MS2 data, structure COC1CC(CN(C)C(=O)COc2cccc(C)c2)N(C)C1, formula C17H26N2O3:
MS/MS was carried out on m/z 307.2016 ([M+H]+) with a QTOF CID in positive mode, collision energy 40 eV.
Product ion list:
30-100% | 96.0816 [C6H10N+]; 128.1078 [C7H14NO+]
5-30% | 81.0583 [C5H7N+]; 82.0659 [C5H8N+]; 91.0547 [C7H7+]; 94.0661 [C6H8N+]; 100.0764 [C5H10NO+]; 114.0921 [C6H12NO+]; 121.0653 [C8H9O+]
0-5% | 79.0550 [C6H7+]; 80.0508 [C5H6N+]; 84.0817 [C5H10N+]; 85.0655 [C5H9O+]; 199.1449 [C10H19N2O2+]
